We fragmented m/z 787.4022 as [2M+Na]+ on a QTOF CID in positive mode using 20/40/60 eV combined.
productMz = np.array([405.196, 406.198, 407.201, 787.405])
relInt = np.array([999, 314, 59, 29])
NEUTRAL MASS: 382.2057
FORMULA: C23H27FN2O2
